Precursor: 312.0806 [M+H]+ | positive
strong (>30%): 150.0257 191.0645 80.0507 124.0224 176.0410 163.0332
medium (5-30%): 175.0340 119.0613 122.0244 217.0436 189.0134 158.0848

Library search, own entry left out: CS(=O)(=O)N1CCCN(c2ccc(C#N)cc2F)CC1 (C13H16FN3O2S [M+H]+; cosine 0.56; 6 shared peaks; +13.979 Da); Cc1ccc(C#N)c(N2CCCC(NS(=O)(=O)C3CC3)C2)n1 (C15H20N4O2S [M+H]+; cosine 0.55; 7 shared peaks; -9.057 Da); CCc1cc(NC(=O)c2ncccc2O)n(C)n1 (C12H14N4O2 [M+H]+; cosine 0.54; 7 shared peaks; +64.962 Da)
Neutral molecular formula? C16H13N3O2S
Structural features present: amide; benzene ring; pyridine; thiazole
Elucidated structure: O=C(Nc1ccc2nc(C3CC3)sc2c1)c1cccnc1O
Which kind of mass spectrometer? Bruker timsTOF Pro 2
Which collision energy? 60 eV
Collision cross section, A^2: 174.3
